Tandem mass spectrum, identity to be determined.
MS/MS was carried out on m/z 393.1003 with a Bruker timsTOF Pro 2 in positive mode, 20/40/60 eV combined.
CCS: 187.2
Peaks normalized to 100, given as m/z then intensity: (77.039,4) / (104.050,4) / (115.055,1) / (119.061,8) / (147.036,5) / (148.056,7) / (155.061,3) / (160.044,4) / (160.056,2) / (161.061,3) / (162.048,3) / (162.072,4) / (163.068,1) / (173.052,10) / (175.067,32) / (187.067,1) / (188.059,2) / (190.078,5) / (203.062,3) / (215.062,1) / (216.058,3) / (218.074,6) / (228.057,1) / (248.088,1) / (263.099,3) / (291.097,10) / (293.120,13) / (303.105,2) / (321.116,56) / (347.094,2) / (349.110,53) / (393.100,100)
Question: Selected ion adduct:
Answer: [M+H]+
Question: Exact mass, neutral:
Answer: 392.0921
Question: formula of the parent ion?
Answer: C20H14FN4O4+
Question: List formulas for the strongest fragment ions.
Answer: 349.110 C19H14FN4O2+, 321.116 C18H14FN4O+, 293.120 C17H14FN4+, 162.072 C10H9FN+, 148.056 C9H7FN+, 77.039 C6H5+
Question: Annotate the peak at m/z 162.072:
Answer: C10H9FN+
Question: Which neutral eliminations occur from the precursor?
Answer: CO2 (carbon dioxide) to 349.110
Question: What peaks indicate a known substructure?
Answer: 77.039 = phenyl
Question: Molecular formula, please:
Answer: C20H13FN4O4
Question: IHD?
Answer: 16
Question: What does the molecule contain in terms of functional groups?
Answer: carboxylic acid, lactam, benzene ring, aryl fluoride
Question: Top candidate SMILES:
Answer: O=C1CCC2(C(=O)O)N1c1ccc(F)cc1-c1nc(=O)c(-c3ccccc3)nn12
